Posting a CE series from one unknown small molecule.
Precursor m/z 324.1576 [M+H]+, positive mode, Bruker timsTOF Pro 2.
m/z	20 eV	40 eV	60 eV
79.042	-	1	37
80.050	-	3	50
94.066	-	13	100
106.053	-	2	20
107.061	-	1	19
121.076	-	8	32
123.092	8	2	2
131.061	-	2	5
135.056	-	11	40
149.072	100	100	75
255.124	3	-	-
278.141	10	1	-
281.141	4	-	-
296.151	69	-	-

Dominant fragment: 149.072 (C8H9N2O+) at low energy, 94.066 (C6H8N+) at high energy.
{"formula": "C16H17N7O", "smiles": "c1(N(C)C)ccc(C(=O)Nc2cccc(-n3nnnc3C)c2)cn1"}
